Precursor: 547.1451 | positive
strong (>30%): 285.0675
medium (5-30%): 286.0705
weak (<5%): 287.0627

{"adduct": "[2M+Na]+", "formula": "C13H14N2O2S", "rdbe": "8", "instrument": "Bruker timsTOF Pro 2", "collision_energy": "20/40/60 eV combined", "ccs": "226.9"}
